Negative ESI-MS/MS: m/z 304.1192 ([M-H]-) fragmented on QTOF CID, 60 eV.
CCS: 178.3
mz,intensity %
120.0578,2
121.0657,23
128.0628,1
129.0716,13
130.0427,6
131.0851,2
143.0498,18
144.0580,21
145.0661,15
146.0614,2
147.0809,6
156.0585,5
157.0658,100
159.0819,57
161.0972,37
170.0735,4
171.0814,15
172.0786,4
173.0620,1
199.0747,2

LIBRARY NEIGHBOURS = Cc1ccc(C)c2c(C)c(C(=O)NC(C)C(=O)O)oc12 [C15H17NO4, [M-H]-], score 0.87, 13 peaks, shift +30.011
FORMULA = C16H19NO5
RDBE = 8
GROUPS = carboxylic acid, amide, alcohol, benzene ring, furan
NAME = (2S,3R)-3-hydroxy-2-[(3,4,7-trimethyl-1-benzofuran-2-yl)formamido]butanoic acid
SMILES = Cc1ccc(C)c2c(C)c(C(=O)NC(C(=O)O)C(C)O)oc12
